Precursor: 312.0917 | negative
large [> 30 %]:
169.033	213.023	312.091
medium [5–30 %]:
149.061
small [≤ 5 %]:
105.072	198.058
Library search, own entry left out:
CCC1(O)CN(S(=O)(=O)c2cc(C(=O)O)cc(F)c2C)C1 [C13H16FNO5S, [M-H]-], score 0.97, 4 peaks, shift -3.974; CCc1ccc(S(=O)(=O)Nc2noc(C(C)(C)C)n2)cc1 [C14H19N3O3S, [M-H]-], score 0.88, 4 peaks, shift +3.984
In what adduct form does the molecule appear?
[M-H]-
Candidate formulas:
C14H19NO5S (+1.9 ppm), C7H16F5N5OS (-1.9 ppm), C10H13ClFN9 (+7.4 ppm), C9H17F2N5O3S (-9.7 ppm); 45 CHNOPSFCl formulas within 10 ppm
So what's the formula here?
C14H19NO5S
Precursor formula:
C14H18NO5S-
Annotate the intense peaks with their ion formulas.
213.023 C9H9O4S-; 169.033 C8H9O2S-; 149.061 C9H9O2-; 105.072 C8H9-
Suggested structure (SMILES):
CCC1(O)CN(S(=O)(=O)c2cc(C(=O)O)c(C)cc2C)C1
What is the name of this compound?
5-[(3-ethyl-3-hydroxyazetidin-1-yl)sulfonyl]-2,4-dimethylbenzoic acid
Which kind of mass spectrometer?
Bruker timsTOF Pro 2
Which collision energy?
20 eV
CCS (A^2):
168.1
